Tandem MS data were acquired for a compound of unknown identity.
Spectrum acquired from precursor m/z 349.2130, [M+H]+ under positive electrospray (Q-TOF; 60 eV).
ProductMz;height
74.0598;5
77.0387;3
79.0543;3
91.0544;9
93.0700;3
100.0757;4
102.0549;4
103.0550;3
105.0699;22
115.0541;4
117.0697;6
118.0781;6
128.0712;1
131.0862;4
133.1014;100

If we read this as [M+H]+, the neutral should be 349.2130 - 1.0073 = 348.2057 Da.
A 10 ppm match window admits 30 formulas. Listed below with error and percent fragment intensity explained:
C19H28N2O4 +2.3 ppm, 100%
C17H25FN6O -4.8 ppm, 97%
C12H25FN8O3 +6.8 ppm, 94%
C14H26F2N6O2 -8.1 ppm, 94%
C17H27F3N2O2 +9.4 ppm, 94%
Fragments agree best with C19H28N2O4, which has 7 rings plus double bonds and a +2.3 ppm error.
Breaking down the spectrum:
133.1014 C10H13+, loss of C9H16N2O4
118.0781 C9H10+, loss of C10H19N2O4
117.0697 C9H9+, loss of C10H20N2O4
105.0699 C8H9+, loss of C11H20N2O4
91.0544 C7H7+, loss of C12H22N2O4; benzyl/tropylium
Substructures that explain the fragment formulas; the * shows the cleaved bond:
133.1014 *Cc1c(C)cc(C)cc1C
118.0781 *c1c(C)cc(C)cc1C
117.0697 *c1c(C)cc(C)cc1C
What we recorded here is 2-[methyl({4-[2-(2,4,6-trimethylphenyl)acetyl]morpholin-2-yl}methyl)amino]acetic acid, with formula C19H28N2O4 and SMILES Cc1cc(C)c(CC(=O)N2CCOC(CN(C)CC(=O)O)C2)c(C)c1.
